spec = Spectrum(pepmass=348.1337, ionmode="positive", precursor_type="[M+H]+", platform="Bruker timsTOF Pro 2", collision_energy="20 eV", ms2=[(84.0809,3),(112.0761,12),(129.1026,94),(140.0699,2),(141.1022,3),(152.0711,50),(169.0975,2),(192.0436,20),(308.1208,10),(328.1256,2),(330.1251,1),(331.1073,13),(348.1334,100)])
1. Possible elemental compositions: C11H27FN3O2PS2 (-0.6 ppm), C15H17F4N3O2 (+2.1 ppm), C15H23ClFN3OS (+8.6 ppm); 77 CHNOPSFCl formulas within 10 ppm
2. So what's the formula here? C15H17F4N3O2
3. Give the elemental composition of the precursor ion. C15H18F4N3O2+
4. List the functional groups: amide; aniline nitrogen; benzene ring; piperidine; trifluoromethyl; aryl fluoride
5. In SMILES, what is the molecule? NC(=O)C1CCCN(C(=O)CNc2cc(C(F)(F)F)ccc2F)C1
